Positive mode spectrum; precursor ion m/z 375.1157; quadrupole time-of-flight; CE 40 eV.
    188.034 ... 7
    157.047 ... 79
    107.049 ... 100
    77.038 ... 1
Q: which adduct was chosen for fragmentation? [M+H]+. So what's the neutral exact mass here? 374.1078. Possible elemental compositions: C14H19F5N2O2S (-0.8 ppm), C19H16F2N2O4 (+1.6 ppm), C11H23FN4O5S2 (-2.6 ppm), C9H23ClN8O2S2 (+2.8 ppm); 138 CHNOPSFCl formulas within 10 ppm. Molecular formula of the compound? C19H16F2N2O4. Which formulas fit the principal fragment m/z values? 188.034 C10H6NO3+; 157.047 C8H7F2O+; 107.049 C7H7O+. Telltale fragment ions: 107.049 = hydroxybenzyl. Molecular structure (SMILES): CN(Cc1ccc(OC(F)F)cc1)C(=O)c1ccc2c(c1)C(=O)N(C)C2=O.
